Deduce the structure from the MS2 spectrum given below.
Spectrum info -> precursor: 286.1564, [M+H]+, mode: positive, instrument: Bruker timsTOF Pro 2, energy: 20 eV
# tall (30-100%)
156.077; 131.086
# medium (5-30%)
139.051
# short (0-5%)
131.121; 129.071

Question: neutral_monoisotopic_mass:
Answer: 285.1477
Question: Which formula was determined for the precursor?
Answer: C16H20N3O2+
Question: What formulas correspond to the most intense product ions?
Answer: 156.077 C6H10N3O2+, 139.051 C6H7N2O2+, 131.086 C10H11+
Question: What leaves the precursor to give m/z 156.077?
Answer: C10H10
Question: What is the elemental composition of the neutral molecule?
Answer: C16H19N3O2
Question: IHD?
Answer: 9
Question: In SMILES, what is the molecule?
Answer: Cc1nnc(CCC(=O)NC2CCCc3ccccc32)o1
Question: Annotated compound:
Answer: 3-(5-methyl-1,3,4-oxadiazol-2-yl)-N-[(1R)-1,2,3,4-tetrahydronaphthalen-1-yl]propanamide
